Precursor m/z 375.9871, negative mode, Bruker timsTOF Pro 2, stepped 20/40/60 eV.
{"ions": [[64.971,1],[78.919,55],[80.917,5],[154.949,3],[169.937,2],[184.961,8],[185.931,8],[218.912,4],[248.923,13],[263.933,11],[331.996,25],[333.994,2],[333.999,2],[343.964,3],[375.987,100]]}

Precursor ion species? [M-H]-
Anyone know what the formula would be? C13H16BrNO5S
What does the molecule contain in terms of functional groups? carboxylic acid; methoxy; sulfonamide; benzene ring; piperidine; aryl bromide
Structure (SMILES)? COc1ccc(Br)cc1S(=O)(=O)N1CCC(C(=O)O)CC1
